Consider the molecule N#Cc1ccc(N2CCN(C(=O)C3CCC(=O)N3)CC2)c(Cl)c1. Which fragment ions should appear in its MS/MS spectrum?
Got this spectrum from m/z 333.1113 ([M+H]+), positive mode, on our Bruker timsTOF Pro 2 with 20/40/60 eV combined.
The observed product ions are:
333.113 71 C16H18ClN4O2+
222.080 100 C11H13ClN3+
191.107 29
179.037 16 C9H8ClN2+
171.002 6
163.112 11
163.075 5
159.092 34 C10H11N2+
148.090 7
147.081 18
145.028 8
141.010 4
131.061 12 C8H7N2+
121.064 4 C8H9O+
107.085 6
95.088 4
93.070 3
91.055 26
84.045 61 C4H6NO+
Collision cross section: 186.4
